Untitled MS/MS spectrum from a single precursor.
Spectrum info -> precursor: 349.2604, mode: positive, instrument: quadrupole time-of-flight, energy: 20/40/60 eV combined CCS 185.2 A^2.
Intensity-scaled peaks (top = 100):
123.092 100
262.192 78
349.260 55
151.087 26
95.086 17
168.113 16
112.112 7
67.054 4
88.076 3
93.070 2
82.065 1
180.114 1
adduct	[M+H]+
neutral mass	348.2525
precursor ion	C19H33N4O2+
fragments	262.192 C15H24N3O+, 168.113 C8H14N3O+, 151.087 C8H11N2O+, 123.092 C7H11N2+, 112.112 C7H14N+, 95.086 C7H11+, 88.076 C4H10NO+, 67.054 C5H7+
neutral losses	C4H9NO (morpholine) to 262.192
formula	C19H32N4O2
rdbe	6
groups	amide; tertiary amine; morpholine; pyrazole
smiles	Cc1nn(C)c(C)c1CC(=O)NCC1(N2CCOCC2)CCCCC1
